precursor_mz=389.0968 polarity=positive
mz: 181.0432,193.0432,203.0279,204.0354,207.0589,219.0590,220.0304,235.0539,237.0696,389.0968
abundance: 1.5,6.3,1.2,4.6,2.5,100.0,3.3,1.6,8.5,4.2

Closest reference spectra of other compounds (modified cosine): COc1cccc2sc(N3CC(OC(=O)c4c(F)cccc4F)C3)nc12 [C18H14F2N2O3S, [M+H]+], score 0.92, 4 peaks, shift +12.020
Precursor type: [M+H]+
Exact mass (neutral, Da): 388.0893
What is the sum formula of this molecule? C19H17FN2O4S
Candidate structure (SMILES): COc1cccc2sc(N3CC(OC(=O)COc4ccc(F)cc4)C3)nc12
Instrument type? Orbitrap ID-X
Which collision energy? 30% (normalized)
